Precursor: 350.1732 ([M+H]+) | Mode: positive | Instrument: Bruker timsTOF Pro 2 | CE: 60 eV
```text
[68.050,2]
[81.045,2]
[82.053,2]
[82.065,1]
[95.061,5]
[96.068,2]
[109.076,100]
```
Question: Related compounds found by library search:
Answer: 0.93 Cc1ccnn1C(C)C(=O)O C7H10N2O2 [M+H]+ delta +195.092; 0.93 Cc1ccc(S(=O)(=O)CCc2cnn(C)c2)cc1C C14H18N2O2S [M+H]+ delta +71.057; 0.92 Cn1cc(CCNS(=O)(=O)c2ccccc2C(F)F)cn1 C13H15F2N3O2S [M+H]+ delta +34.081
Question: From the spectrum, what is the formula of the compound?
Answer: C18H19N7O
Question: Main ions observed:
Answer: 109.076 C6H9N2+; 95.061 C5H7N2+
Question: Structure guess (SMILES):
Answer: Cn1cncc1CCC(=O)Nc1n[nH]c2c1c(-c1ccccc1)nn2C
